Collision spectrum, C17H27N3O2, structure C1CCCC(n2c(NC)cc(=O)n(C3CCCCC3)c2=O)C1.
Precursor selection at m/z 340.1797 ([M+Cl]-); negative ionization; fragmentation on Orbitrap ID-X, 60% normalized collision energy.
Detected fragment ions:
m/z	INTENSITY %
54.0343	39
122.0968	55
179.1180	66
222.1236	100
304.2017	15
